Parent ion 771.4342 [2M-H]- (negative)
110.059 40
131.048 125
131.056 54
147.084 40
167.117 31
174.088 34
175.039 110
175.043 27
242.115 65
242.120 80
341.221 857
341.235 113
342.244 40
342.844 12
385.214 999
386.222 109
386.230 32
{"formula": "C22H30N2O4", "smiles": "C(CC(=O)N1CCC(C(=O)N2CCCC(C)C2)CC1)(C(=O)O)c1ccccc1", "name": "4-[4-(3-methylpiperidine-1-carbonyl)piperidin-1-yl]-4-oxo-2-phenylbutanoic acid", "instrument": "Bruker timsTOF Pro 2", "collision_energy": "20/40/60 eV combined", "ccs": "280.6"}
